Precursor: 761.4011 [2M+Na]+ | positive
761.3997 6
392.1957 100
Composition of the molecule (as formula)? C21H27N3O3. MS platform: Bruker timsTOF Pro 2. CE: 20/40/60 eV combined. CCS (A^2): 259.3.
